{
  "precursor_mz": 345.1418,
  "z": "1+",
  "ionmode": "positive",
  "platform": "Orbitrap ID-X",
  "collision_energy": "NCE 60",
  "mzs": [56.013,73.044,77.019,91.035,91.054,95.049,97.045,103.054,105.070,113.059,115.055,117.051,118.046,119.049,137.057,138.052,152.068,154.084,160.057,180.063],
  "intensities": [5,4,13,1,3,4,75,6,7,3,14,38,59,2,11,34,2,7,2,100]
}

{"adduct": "[M+H]+", "candidate_formulas": "C14H16N8O3 (0.0 ppm), C16H19F3N2O3 (-0.7 ppm), C11H20ClF3N6O (+1.7 ppm), C13H29ClN2O2S2 (-4.0 ppm); 37 CHNOPSFCl formulas within 5 ppm", "formula": "C16H19F3N2O3", "groups": "carboxylic acid, urea, benzene ring, piperidine, trifluoromethyl", "smiles": "O=C(O)C(CNC(=O)N1CCC(C(F)(F)F)CC1)c1ccccc1"}
